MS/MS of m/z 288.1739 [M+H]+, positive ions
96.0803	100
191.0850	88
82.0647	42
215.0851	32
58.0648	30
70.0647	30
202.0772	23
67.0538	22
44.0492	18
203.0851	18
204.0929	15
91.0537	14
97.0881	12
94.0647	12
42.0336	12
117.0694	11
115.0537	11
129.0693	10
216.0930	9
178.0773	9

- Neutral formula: C21H21N
- Which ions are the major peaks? 191.0850 C15H11+, 96.0803 C6H10N+, 82.0647 C5H8N+
- Name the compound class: Benzenoids / Dibenzocycloheptenes
- Identify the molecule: Cyproheptadine
- Which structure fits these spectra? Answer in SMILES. CN1CCC(=C2c3ccccc3C=Cc3ccccc32)CC1
- Instrument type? Orbitrap ID-X
- Which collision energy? 60% (normalized)
